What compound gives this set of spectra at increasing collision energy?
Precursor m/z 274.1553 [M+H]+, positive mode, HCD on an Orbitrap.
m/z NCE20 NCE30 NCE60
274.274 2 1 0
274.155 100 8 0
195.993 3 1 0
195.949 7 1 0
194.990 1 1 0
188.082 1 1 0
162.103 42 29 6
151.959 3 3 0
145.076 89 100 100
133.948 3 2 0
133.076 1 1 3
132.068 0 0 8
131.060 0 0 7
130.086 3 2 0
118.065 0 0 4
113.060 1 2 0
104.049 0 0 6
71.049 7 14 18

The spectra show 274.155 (C15H20N3O2+) as the strongest signal at low energy, with 145.076 (C9H9N2+) taking its place at high energy.
{"fragments": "162.103 C9H12N3+; 145.076 C9H9N2+; 71.049 C4H7O+", "formula": "C15H19N3O2", "smiles": "O=C(CC1CCCO1)NCCc1c[nH]c2ncccc12"}
